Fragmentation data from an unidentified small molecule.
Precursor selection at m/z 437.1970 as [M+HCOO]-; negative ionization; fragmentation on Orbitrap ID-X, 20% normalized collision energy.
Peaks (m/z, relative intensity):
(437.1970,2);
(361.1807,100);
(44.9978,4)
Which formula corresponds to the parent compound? C22H29FO5
Translate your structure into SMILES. CC1CC2C3CCC4=CC(=O)C=CC4(C)C3(F)C(O)CC2(C)C1(O)C(=O)CO
